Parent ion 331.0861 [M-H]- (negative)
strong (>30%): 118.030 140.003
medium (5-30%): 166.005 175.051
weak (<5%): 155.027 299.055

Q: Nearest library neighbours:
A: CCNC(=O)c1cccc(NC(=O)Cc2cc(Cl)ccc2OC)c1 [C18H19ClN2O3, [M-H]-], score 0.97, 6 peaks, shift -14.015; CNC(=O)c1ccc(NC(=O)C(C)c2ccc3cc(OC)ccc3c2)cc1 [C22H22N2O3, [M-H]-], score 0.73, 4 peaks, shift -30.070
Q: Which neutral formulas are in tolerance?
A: C17H17ClN2O3 (+1.8 ppm), C11H21FO8S (-2.2 ppm), C16H14F2N4S (+8.0 ppm), C18H20O2S2 (+8.7 ppm); 83 CHNOPSFCl formulas within 10 ppm
Q: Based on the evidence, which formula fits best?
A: C17H17ClN2O3
Q: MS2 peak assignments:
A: 175.051 C9H7N2O2-, 166.005 C8H5ClNO-, 155.027 C8H8ClO-, 140.003 C7H5ClO-, 118.030 C7H4NO-
Q: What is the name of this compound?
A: 3-[2-(5-chloro-2-methoxyphenyl)acetamido]-N-methylbenzamide
Q: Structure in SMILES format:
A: CNC(=O)c1cccc(NC(=O)Cc2cc(Cl)ccc2OC)c1
Q: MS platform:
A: Bruker timsTOF Pro 2
Q: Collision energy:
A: 40 eV
Q: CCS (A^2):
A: 182.3
